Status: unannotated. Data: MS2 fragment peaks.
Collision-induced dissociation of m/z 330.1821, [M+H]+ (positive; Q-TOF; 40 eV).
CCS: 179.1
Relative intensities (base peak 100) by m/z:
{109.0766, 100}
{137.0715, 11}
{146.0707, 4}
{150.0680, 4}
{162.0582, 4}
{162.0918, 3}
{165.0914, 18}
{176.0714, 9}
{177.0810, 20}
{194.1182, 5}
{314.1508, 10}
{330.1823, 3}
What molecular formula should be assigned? C18H23N3O3. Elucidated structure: COc1cc2c(cc1OC)CN(C(=O)Cc1cn(C)nc1C)CC2.
